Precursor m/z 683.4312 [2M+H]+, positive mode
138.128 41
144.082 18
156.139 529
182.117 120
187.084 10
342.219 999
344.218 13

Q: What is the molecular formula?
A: C20H27N3O2
Q: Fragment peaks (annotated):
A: 342.219 C20H28N3O2+; 182.117 C10H16NO2+; 156.139 C9H18NO+
Q: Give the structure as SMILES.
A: O=C(NCCc1cccc2[nH]ccc12)N1CCC(C2CCCO2)CC1
Q: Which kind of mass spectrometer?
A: Bruker timsTOF Pro 2
Q: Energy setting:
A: 40 eV
Q: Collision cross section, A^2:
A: 264.0
